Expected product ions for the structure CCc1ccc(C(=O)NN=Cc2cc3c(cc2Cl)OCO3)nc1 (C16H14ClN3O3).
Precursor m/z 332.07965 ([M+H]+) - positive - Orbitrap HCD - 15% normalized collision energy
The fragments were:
124.07552   3%; 133.07581   3% "C8H9N2+"; 151.08637   3% "C8H11N2O+"; 152.07045   10%; 332.07916   100% "C16H15ClN3O3+"
